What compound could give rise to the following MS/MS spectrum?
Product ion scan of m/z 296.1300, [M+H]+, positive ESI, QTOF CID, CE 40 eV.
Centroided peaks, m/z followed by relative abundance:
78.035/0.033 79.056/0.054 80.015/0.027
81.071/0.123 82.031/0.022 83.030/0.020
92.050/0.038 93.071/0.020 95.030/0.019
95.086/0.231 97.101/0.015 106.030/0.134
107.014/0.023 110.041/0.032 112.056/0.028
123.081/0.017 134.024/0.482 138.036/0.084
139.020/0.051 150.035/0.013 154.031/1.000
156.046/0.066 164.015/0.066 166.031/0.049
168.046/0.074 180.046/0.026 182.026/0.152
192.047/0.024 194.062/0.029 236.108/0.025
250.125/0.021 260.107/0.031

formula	C15H18FNO4
smiles	O=C(O)c1cc(NC(=O)C(O)C2CCCCC2)ccc1F
